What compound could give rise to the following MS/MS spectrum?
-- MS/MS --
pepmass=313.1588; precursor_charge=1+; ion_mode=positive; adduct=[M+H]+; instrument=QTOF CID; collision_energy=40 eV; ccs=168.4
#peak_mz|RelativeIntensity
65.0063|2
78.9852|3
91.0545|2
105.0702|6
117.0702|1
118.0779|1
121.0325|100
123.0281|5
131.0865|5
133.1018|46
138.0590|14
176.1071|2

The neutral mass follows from [M+H]+ as 313.1588 - 1.0073 = 312.1515 Da.
How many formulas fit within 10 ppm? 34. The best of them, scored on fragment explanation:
C13H18F2N6O +1.6 ppm, 96%
C15H24N2O3S +2.4 ppm, 100%
C13H21FN6S -5.5 ppm, 97%
C8H21FN8O2S +7.4 ppm, 96%
C15H24N2O3S and C13H21FN6S explain the fragments about equally well. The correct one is C15H24N2O3S (+2.4 ppm, RDBE 5).
MS2 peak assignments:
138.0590 C4H12NO2S+, loss of C11H13NO
133.1018 C10H13+, loss of C5H12N2O3S
131.0865 C10H11+, loss of C5H14N2O3S
121.0325 C4H9O2S+, loss of C11H16N2O
105.0702 C8H9+, loss of C7H16N2O3S
78.9852 CH3O2S+, loss of C14H22N2O
Annotation: Cc1cc(C)cc(CCNC(=O)NCCCS(C)(=O)=O)c1, C15H24N2O3S
